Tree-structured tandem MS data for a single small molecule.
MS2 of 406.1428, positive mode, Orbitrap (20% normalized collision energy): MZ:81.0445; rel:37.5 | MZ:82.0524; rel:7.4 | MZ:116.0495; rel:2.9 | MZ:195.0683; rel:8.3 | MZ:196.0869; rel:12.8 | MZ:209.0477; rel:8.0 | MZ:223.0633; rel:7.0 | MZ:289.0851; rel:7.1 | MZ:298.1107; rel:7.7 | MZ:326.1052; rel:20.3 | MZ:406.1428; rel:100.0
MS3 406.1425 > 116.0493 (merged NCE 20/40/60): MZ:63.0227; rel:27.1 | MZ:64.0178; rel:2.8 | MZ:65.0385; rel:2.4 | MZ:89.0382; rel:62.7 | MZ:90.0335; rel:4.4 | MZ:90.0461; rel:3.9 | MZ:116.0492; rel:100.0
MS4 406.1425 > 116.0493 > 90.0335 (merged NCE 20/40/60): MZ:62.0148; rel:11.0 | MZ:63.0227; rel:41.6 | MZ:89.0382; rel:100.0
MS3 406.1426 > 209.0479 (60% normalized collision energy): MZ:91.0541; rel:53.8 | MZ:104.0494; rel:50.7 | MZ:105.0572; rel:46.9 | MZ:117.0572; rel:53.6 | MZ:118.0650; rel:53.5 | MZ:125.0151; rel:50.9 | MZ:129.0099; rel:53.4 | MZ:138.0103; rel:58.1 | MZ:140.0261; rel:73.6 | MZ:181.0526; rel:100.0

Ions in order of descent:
C22H21ClN5O+ -(C14H15ClN4O)-> C8H6N+ -(C2H2)-> C6H4N+
C22H21ClN5O+ -(C12H11N3)-> C10H10ClN2O+
1. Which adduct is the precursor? [M+H]+
2. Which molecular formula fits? C22H20ClN5O
3. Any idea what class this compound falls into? Diazinanes / Piperazines
4. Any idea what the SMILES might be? N#Cc1ccc(Cn2cncc2CN2CCN(c3cccc(Cl)c3)C(=O)C2)cc1
